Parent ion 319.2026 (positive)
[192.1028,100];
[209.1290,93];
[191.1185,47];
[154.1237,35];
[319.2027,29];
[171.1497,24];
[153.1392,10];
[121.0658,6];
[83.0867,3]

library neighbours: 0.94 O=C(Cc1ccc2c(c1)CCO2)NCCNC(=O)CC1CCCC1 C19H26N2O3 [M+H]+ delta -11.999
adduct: [M+H]+
formula: C18H26N2O3
smiles: COc1ccc(CC(=O)NCCNC(=O)CC2CCCC2)cc1
instrument: Bruker timsTOF Pro 2
collision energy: 20 eV
ccs: 186.5
